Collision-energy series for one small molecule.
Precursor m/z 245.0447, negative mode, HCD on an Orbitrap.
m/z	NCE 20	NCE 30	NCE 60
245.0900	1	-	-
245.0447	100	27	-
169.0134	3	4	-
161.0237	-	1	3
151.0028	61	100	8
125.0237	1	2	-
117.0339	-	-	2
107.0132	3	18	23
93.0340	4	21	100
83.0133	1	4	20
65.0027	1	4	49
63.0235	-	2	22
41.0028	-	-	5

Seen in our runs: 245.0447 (C13H9O5-) tops the low-energy scan, 93.0340 (C6H5O-) tops the high-energy scan.
adduct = [M-H]-
fragments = 151.0028 C7H3O4-, 107.0132 C6H3O2-, 93.0340 C6H5O-, 63.0235 C5H3-
formula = C13H10O5
class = Benzenoids / Benzene and substituted derivatives
np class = Polyketides / Phloroglucinols
smiles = c1cc(C(=O)c2c(O)cc(O)cc2O)ccc1O
name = iriflophenone
main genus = Iris
